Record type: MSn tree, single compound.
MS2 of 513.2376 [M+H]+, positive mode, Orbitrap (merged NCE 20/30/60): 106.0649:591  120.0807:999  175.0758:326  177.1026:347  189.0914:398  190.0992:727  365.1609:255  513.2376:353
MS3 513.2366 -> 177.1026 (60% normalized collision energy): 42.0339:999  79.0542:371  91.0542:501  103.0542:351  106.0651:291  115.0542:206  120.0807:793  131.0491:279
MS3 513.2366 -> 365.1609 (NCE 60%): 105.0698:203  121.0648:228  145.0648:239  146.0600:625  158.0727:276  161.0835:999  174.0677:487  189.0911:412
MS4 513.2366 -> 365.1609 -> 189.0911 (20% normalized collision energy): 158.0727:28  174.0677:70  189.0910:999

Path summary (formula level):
C29H32F3N2O3+ -(C19H19F3O2)-> C10H13N2O+
C29H32F3N2O3+ -(C9H10NO)-> C20H22F3NO2+ -(C8H9F3N)-> C12H13O2+
Formula: C29H31F3N2O3
Smiles: CNC(=O)C(c1ccccc1)N1CCc2cc(OC)c(OC)cc2C1CCc1ccc(C(F)(F)F)cc1
Name: Almorexant
